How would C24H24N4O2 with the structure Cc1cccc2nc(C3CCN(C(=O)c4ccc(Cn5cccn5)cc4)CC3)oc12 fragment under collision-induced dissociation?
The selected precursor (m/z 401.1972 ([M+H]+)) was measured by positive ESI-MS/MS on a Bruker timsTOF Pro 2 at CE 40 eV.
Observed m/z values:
Peak	M/Z	I
1	185.072	1.00
2	215.119	0.82
3	157.077	0.56
4	82.065	0.48
5	134.061	0.39
6	172.113	0.23
7	91.054	0.21
8	105.034	0.18
9	305.165	0.13
10	79.029	0.11
11	333.160	0.11
12	290.153	0.08
13	315.149	0.05
CCS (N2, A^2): 204.2
